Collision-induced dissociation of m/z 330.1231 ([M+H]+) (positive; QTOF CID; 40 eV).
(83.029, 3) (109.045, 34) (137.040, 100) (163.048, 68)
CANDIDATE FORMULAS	C15H15F4N3O (+2.1 ppm), C9H20FN5O5S (-3.3 ppm), C16H11N9 (+6.3 ppm), C18H20NO3P (-6.9 ppm); 53 CHNOPSFCl formulas within 10 ppm
FORMULA	C15H15F4N3O
DIAGNOSTIC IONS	109.045 = fluorobenzyl
SMILES	Cc1ccc(C(=O)N(C)Cc2nccn2CC(F)(F)F)cc1F
NAME	3-fluoro-N,4-dimethyl-N-{[1-(2,2,2-trifluoroethyl)-1H-imidazol-2-yl]methyl}benzamide
